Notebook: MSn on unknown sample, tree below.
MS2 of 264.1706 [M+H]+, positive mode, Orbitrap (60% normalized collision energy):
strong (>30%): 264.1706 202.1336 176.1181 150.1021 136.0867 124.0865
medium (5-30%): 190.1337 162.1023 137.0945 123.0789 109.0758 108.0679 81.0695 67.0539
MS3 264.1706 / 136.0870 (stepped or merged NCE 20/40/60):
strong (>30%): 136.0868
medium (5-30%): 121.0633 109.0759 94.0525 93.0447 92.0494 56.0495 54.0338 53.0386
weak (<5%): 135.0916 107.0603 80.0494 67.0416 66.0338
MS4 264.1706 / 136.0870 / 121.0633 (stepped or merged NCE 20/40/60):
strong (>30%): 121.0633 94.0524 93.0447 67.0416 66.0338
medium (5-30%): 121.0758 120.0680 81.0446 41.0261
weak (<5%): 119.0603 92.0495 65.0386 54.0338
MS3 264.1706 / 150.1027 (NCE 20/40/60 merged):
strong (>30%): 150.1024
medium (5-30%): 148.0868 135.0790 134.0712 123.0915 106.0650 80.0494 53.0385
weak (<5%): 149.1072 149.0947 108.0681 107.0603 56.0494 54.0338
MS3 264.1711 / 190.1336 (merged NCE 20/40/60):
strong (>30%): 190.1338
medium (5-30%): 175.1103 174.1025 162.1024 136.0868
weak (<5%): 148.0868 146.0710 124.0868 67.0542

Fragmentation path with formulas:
C14H22N3O2+, minus C7H12O2 gives C7H10N3+, minus CH3 gives C6H7N3+
C14H22N3O2+, minus C6H10O2 gives C8H12N3+
C14H22N3O2+, minus C3H6O2 gives C11H16N3+
FORMULA: C14H21N3O2
SMILES: CCc1cc(N2CCCC(CCC(=O)O)C2)ncn1
